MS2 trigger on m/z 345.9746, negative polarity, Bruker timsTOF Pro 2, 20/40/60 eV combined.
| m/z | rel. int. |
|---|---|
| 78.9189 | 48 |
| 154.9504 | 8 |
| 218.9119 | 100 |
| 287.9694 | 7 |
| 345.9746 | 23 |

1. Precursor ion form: [M-H]-
2. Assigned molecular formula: C12H14BrNO4S
3. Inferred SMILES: O=C(O)CN(CC1CC1)S(=O)(=O)c1cccc(Br)c1
